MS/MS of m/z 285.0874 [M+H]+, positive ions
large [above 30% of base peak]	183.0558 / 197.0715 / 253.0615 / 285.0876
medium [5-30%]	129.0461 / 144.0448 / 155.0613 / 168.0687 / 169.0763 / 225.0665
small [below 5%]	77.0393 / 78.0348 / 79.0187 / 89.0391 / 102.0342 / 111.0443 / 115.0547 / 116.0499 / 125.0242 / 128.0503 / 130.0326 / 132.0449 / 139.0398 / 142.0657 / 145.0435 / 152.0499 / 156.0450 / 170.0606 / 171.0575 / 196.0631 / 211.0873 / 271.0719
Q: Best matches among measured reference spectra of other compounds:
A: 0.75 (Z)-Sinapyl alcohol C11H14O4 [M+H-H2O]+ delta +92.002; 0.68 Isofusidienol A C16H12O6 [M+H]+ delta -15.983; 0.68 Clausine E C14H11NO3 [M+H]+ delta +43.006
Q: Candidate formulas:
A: C15H12N2O4 (+1.5 ppm), C12H13FN2O5 (-2.6 ppm), C10H18F2N2OS2 (-9.6 ppm); 41 CHNOPSFCl formulas within 10 ppm
Q: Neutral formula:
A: C15H12N2O4
Q: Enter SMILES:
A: COC(=O)c1ccc(Cc2nc3ccccc3c(=O)[nH]2)o1
Q: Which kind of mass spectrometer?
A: Bruker timsTOF Pro 2
Q: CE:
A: stepped 20/40/60 eV
Q: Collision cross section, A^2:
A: 162.2
